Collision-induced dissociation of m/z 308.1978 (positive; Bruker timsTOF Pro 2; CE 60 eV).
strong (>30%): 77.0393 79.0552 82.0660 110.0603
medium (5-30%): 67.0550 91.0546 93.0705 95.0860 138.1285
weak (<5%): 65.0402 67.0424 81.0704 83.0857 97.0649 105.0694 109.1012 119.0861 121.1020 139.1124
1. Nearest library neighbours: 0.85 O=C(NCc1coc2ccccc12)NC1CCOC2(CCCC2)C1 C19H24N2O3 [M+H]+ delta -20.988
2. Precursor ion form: [M+H]+
3. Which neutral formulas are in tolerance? C14H30NO4P (-2.3 ppm), C16H25N3O3 (+3.0 ppm), C9H22FN9O2 (+8.1 ppm), C16H28ClF2N (+8.8 ppm), C11H23F2N7O (-8.8 ppm); 14 CHNOPSFCl formulas within 10 ppm
4. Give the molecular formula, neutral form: C16H25N3O3
5. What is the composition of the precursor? C16H26N3O3+
6. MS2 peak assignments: 110.0603 C6H8NO+, 95.0860 C7H11+, 93.0705 C7H9+, 91.0546 C7H7+, 82.0660 C5H8N+, 79.0552 C6H7+, 77.0393 C6H5+, 67.0550 C5H7+
7. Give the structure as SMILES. CCc1nc(CNC(=O)NC2CCOC23CCCCC3)co1
